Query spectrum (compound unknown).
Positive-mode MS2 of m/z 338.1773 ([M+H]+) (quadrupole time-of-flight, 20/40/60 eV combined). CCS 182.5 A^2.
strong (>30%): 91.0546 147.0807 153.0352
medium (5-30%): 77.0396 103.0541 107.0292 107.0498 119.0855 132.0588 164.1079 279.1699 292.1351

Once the [M+H]+ adduct is accounted for, M = 338.1773 - 1.0073 = 337.1700 Da.
Exam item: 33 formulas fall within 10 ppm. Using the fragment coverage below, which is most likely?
C18H24FNO4 +3.2 ppm, 97%
C16H21F2N5O -4.1 ppm, 85%
C14H23N7OS +4.6 ppm, 92%
C18H25ClFN3 -6.2 ppm, 95%
C21H23NO3 +6.6 ppm, 90%
Only C18H24FNO4 explains m/z 292.1351, assigning it to C16H19FNO3+; C18H25ClFN3 does not.
Best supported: C18H24FNO4, mass error +3.2 ppm, RDBE 7.
Product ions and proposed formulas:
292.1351 C16H19FNO3+, loss of ethanol (C2H6O)
153.0352 C8H6FO2+, loss of C10H19NO2
119.0855 C9H11+, loss of C9H14FNO4
107.0292 C7H4F+, loss of C11H21NO4
103.0541 C8H7+, loss of C10H18FNO4
91.0546 C7H7+, loss of C11H18FNO4; benzyl/tropylium
Matched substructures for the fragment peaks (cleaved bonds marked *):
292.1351 *C1CC(NC(=O)c2ccc(CO)c(F)c2)C12CCOCC2
153.0352 *C(=O)c1ccc(CO)c(F)c1
107.0292 *Cc1ccc(*)cc1F
The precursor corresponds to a C18H24FNO4 species with structure CCOC1CC(NC(=O)c2ccc(CO)c(F)c2)C12CCOCC2.
